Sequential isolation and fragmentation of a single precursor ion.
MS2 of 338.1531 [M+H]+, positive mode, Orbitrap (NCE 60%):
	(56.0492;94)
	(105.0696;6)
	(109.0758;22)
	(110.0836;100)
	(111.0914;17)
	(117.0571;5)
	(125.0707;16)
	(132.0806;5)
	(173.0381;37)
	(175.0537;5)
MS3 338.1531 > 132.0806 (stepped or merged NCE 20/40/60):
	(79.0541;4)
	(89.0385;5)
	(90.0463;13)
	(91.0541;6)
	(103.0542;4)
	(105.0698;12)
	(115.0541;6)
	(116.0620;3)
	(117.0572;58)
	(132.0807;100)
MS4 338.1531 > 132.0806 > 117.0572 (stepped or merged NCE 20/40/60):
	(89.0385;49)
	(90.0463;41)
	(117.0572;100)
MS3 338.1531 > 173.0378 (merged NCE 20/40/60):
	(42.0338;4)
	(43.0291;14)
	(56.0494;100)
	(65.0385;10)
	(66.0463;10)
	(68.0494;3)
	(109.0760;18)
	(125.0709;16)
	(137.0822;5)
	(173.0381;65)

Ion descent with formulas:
C16H24N3O3S+ -(C7H14N2O3S)-> C9H10N+ -(CH3)-> C8H7N+
C16H24N3O3S+ -(C10H15NO)-> C6H9N2O2S+
What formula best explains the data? C16H23N3O3S. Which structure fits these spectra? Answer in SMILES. COC(CNS(=O)(=O)c1c(C)nn(C)c1C)c1ccccc1C.
